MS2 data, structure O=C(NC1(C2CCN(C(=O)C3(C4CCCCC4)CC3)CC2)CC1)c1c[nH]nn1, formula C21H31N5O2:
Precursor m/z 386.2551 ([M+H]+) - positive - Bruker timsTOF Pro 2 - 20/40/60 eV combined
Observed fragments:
(67.054,22) C5H7+ / (79.054,18) C6H7+ / (81.070,90) C6H9+ / (91.055,8) C7H7+ / (95.086,5) C7H11+ / (96.020,5) C3H2N3O+ / (109.101,15) C8H13+ / (123.117,17) C9H15+ / (124.112,5) C8H14N+ / (151.112,94) C10H15O+ / (218.140,8) C11H16N5+ / (386.256,100) C21H32N5O2+
CCS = 196.5
